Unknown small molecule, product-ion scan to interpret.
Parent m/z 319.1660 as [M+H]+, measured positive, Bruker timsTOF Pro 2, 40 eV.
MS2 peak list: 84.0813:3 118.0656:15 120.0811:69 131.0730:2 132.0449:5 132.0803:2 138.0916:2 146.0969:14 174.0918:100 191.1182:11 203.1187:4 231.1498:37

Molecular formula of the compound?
C17H22N2O4
Structure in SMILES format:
CC(=O)OC(C)(C)C(=O)NC1CC(C)N(c2ccccc2)C1=O
